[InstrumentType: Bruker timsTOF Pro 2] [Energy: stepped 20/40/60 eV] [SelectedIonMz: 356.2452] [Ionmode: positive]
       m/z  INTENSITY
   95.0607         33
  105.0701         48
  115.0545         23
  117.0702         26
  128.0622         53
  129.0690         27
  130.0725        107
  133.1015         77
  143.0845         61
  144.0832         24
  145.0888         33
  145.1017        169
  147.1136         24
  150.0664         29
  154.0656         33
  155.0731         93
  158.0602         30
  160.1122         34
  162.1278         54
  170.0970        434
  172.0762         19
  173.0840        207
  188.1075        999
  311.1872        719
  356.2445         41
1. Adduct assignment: [M+H]+
2. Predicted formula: C20H29N5O
3. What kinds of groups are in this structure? tertiary amine; urea; benzene ring; pyrazole
4. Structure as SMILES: n1cc(C(CNC(=O)N2CCc3cc(C)cc(C)c3C2)N(C)C)cn1C
